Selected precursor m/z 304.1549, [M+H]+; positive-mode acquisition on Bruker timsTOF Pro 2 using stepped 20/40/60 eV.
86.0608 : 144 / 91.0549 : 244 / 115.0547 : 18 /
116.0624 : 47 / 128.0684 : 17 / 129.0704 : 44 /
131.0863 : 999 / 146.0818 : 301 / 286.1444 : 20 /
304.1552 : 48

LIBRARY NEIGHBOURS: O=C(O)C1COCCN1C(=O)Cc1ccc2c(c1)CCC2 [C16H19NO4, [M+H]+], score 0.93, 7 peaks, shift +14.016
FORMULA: C17H21NO4
DIAGNOSTIC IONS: 91.0549 = benzyl/tropylium
SMILES: O=C(O)CC1COCCN1C(=O)C1CCCc2ccccc21
